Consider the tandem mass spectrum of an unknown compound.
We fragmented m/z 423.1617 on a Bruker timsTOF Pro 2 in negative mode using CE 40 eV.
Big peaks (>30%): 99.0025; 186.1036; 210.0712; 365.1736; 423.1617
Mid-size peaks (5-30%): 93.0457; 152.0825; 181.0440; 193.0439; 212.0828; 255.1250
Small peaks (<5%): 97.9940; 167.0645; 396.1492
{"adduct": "[M-H]-", "formula": "C21H24N6O2S", "smiles": "CC(C)c1c(C(=O)N2CCCC(C(=O)Nc3nccs3)C2)cnn1-c1ccccn1"}
